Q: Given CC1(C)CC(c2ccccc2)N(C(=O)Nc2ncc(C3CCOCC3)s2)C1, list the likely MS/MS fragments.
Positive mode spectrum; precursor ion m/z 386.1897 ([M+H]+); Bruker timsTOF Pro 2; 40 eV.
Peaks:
(91.055 0.50) (C7H7+); (97.065 0.03) (C6H9O+); (98.061 0.03) (C5H8NO+); (105.034 0.06) (C7H5O+);
(105.070 0.03) (C8H9+); (117.070 0.52) (C9H9+); (131.050 0.03) (C9H7O+); (145.065 0.04) (C10H9O+);
(145.102 0.07) (C11H13+); (159.117 0.35) (C12H15+); (160.076 0.06) (C10H10NO+); (174.128 0.12) (C12H16N+);
(176.144 0.09) (C12H18N+); (185.075 1.00) (C8H13N2OS+); (202.123 0.23) (C13H16NO+); (211.054 0.38)
Ion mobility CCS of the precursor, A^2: 199.0
